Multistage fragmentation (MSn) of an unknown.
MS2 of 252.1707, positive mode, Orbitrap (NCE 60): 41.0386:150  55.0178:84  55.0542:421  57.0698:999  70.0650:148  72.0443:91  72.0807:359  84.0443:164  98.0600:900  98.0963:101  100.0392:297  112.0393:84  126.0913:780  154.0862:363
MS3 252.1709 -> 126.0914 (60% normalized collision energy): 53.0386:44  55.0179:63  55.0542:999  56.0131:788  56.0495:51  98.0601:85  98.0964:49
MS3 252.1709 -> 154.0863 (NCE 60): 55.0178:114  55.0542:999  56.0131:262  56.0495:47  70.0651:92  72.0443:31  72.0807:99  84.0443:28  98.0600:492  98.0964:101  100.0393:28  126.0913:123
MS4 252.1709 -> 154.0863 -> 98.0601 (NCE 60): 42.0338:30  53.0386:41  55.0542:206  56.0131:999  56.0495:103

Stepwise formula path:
C13H22N3O2+ -(C6H10N2O)-> C7H12NO+
1. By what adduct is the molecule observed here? [M+H]+
2. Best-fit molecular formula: C13H21N3O2
3. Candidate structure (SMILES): CC(C)(C)c1noc(CCC(=O)N2CCCC2)n1
